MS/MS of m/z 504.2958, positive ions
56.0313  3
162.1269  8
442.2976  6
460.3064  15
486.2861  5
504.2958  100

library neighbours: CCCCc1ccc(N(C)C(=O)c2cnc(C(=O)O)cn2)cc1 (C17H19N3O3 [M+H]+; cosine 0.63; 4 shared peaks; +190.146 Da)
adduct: [M+H]+
formula: C29H37N5O3
fragments: 486.2861 C29H36N5O2+, 460.3064 C28H38N5O+, 442.2976 C28H36N5+, 162.1269 C11H16N+
name: Filibuvir
smiles: CCc1cc(CCC2(C3CCCC3)CC(O)=C(Cc3nc4nc(C)cc(C)n4n3)C(=O)O2)cc(CC)n1
instrument: Orbitrap ID-X
collision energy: NCE 20
